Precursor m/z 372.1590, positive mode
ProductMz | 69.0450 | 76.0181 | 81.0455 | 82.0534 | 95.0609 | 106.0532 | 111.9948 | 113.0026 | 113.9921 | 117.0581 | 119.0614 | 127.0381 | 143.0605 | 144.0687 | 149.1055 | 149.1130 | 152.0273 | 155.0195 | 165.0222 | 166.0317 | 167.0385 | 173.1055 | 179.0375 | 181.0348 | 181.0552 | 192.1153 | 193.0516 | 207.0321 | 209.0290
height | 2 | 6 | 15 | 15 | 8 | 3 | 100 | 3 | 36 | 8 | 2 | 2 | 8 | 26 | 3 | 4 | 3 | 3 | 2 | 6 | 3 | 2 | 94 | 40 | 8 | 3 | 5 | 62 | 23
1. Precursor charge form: [M+H]+
2. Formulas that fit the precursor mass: C11H24Cl2FN9 (+0.4 ppm), C19H22ClN5O (+1.2 ppm), C16H23ClFN5O2 (-1.9 ppm), C11H26ClN7O3S (+2.9 ppm), C18H23F2NO5 (-7.3 ppm); 76 CHNOPSFCl formulas within 10 ppm
3. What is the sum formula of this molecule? C19H22ClN5O
4. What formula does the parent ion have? C19H23ClN5O+
5. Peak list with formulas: 207.0321 C10H8ClN2O+; 179.0375 C9H8ClN2+; 144.0687 C9H8N2+; 82.0534 C4H6N2+; 81.0455 C4H5N2+
6. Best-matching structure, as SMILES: CCc1nc2ccc(Cl)cn2c1C(=O)N1CCC(Cc2ncc[nH]2)CC1
7. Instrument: Bruker timsTOF Pro 2
8. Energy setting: 60 eV
9. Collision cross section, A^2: 188.4
